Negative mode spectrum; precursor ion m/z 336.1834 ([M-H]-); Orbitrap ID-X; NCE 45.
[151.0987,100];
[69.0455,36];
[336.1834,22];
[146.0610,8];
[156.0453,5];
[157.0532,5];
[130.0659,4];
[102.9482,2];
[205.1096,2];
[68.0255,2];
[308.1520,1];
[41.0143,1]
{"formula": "C19H23N5O", "rdbe": "11", "smiles": "CCn1cnnc1C1CCCCN1C(=O)Cc1c[nH]c2ccccc12", "name": "1-[2-(4-ETHYL-4H-1,2,4-TRIAZOL-3-YL)PIPERIDIN-1-YL]-2-(1H-INDOL-3-YL)ETHAN-1-ONE"}
